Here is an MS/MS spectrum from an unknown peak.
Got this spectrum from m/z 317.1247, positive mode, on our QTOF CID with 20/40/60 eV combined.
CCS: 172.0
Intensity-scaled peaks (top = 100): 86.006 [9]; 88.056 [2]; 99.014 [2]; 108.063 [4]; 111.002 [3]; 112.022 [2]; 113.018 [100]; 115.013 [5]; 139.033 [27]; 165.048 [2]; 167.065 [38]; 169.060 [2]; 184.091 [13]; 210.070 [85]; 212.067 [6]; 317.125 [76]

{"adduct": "[M+H]+", "formula": "C13H18F2N4OS", "smiles": "O=C(NC1CCN(c2nccs2)CC1)NC1CC(F)(F)C1"}
